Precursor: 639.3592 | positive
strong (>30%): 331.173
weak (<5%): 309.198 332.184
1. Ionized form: [2M+Na]+
2. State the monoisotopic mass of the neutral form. 308.1848
3. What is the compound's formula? C15H24N4O3
4. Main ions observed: 331.173 C15H24N4NaO3+
5. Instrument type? Bruker timsTOF Pro 2
6. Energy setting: 20 eV
7. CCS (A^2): 263.9
